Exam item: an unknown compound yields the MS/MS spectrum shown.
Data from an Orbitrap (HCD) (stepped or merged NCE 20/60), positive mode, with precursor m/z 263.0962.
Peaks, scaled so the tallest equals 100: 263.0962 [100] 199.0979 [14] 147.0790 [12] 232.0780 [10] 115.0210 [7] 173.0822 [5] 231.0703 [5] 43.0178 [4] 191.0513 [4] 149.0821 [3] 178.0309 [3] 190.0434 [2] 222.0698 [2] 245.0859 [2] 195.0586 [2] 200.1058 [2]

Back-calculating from [M+H]+, 263.0962 - 1.0073 yields a neutral mass of 262.0889 Da.
Only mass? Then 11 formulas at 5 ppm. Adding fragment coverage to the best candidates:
C6H13F3N4O4 +0.1 ppm, 39%
C12H14N4OS +0.3 ppm, 100%
C11H16ClFN2O2 +1.9 ppm, 45%
C9H12F2N4O3 +4.5 ppm, 38%
C7H9F3N8 -5.0 ppm, 45%
The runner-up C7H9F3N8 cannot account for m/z 232.0780, which C12H14N4OS explains as C11H12N4S+.
Best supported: C12H14N4OS, mass error +0.3 ppm, RDBE 8.
Main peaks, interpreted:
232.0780 C11H12N4S+, loss of CH3O
231.0703 C11H11N4S+, loss of CH4O
199.0979 C11H11N4+, loss of CH4OS
115.0210 C5H7OS+, loss of C7H8N4
43.0178 C2H3O+, loss of C10H12N4S
The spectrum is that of Thiochrome, C12H14N4OS, SMILES CC1=C(CCO)SC2=Nc3nc(C)ncc3CN21.
Assign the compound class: Diazines / Pyrimidines and pyrimidine derivatives
